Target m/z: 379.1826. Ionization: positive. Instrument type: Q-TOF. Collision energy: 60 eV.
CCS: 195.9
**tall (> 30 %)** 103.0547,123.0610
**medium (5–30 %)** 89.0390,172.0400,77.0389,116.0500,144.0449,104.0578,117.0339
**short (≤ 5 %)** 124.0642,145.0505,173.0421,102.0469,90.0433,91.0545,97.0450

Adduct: [M+H]+. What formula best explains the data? C23H23FN2O2. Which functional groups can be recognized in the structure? amide, benzene ring, aryl fluoride. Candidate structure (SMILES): O=C(c1ccc(-c2cnco2)cc1)N(CCc1ccc(F)cc1)C1CCCC1.
